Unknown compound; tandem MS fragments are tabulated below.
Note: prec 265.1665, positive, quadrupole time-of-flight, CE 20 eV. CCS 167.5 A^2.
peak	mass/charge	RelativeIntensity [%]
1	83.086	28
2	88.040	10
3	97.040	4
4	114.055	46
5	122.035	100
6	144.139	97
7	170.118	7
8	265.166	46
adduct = [M+H]+
precursor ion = C13H21N4O2+
formula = C13H20N4O2
smiles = CC(C)CC1COCCN1C(=O)Nc1ccnnc1
name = 3-(2-methylpropyl)-N-(pyridazin-4-yl)morpholine-4-carboxamide
